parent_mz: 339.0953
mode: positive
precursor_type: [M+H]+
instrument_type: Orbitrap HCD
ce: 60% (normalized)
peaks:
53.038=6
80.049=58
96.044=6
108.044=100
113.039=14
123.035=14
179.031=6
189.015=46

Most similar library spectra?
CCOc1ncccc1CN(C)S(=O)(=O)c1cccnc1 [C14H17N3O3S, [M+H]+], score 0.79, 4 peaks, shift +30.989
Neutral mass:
338.0878
Formula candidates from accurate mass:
C7H15F4N6O3P (+0.3 ppm), C16H13F3N2O3 (+0.6 ppm), C10H14F3N6O2P (+3.6 ppm), C11H22ClF3N2S2 (+4.5 ppm); 50 CHNOPSFCl formulas within 5 ppm
Suggest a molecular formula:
C16H13F3N2O3
Groups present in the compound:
amide; benzene ring; pyridine; trifluoromethyl
Enter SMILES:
O=C(c1ccc(OC(F)(F)F)cc1)N1CCOc2ncccc2C1
